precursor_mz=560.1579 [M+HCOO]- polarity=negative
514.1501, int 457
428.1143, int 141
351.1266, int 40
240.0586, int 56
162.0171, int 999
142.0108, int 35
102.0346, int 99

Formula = C27H25ClF3N3O2
Neutral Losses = CH2O2 (formic acid from the adduct) to 514.1501
Class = Phenylpropanoids and polyketides / Stilbenes
Groups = amide, nitrile, benzene ring, pyridine, trifluoromethyl, aryl chloride
Smiles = CC(NC(=O)C(C)(C)Oc1ccc(C(F)(F)F)cn1)C(Cc1ccc(Cl)cc1)c1cccc(C#N)c1
Instrument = Orbitrap ID-X
Collision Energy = merged NCE 15/20/60
